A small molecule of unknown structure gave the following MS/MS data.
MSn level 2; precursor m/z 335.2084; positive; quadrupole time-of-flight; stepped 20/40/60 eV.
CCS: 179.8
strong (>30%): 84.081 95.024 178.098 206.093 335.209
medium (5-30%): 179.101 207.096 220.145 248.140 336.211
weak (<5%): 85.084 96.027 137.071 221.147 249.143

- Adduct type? [M+H]+
- Molecular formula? C17H26N4O3
- Please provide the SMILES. CC(C)n1nccc1C(=O)N1CCCCC1C(=O)N1CCOCC1
